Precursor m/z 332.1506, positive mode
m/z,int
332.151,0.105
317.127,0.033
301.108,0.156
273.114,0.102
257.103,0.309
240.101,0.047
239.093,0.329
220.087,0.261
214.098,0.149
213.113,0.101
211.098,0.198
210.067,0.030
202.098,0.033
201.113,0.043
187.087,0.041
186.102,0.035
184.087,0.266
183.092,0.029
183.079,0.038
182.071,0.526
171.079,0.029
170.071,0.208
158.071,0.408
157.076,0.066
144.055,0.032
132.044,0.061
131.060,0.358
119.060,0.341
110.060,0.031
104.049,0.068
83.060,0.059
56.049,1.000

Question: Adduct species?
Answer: [M+H]+
Question: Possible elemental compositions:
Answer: C19H17N5O (0.0 ppm), C11H19ClFN9 (-0.8 ppm), C10H26ClN5O3S (-3.5 ppm), C16H23F2NO2S (+4.7 ppm); 23 CHNOPSFCl formulas within 5 ppm
Question: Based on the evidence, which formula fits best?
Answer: C19H17N5O
Question: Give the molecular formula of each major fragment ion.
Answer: 301.108 C18H13N4O+, 239.093 C13H11N4O+, 214.098 C12H12N3O+, 184.087 C11H10N3+, 182.071 C11H8N3+, 170.071 C10H8N3+, 157.076 C10H9N2+, 119.060 C7H7N2+
Question: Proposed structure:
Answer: c1(C=Nc2c(C)n(C)n(-c3ccccc3)c2=O)nc2ccccc2[nH]1
Question: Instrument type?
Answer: Orbitrap ID-X
Question: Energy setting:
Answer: NCE 45
